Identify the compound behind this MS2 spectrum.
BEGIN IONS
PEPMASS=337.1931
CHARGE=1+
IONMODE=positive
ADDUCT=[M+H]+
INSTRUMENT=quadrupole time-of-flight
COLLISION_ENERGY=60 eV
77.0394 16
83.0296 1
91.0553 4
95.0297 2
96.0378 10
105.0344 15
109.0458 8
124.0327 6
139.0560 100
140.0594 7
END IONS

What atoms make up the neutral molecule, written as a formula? C18H25FN2O3
Functional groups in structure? amide, alcohol, methoxy, tertiary amine, benzene ring, piperidine, aryl fluoride
Structure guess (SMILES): COc1ccc(CN2CCC(C(O)C(=O)NC3CC3)CC2)cc1F
Annotated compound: N-cyclopropyl-2-{1-[(3-fluoro-4-methoxyphenyl)methyl]piperidin-4-yl}-2-hydroxyacetamide
